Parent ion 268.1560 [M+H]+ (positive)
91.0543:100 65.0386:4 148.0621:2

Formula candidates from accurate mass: C15H17N5 (+1.2 ppm), C12H26FNS2 (-1.3 ppm), C11H22FNO5 (+2.0 ppm), C12H18FN5O (-3.1 ppm), C7H21N7O2S (+3.7 ppm)
Top-ranked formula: C15H17N5
Exercise: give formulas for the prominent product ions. 91.0543 C7H7+
Fragment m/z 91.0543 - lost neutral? C8H11N5
Tentative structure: CC(C)n1cnc2c(NCc3ccccc3)ncnc21
Instrument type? Orbitrap ID-X
Collision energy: 60% (normalized)
